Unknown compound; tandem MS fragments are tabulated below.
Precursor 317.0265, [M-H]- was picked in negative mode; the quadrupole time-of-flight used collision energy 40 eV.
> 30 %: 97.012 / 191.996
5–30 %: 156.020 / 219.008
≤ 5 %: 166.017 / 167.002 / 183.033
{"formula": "C14H11ClN4OS", "rdbe": "11", "smiles": "c1(NC(=O)c2ccc(C)s2)cc(Cl)ccc1-n1cncn1"}
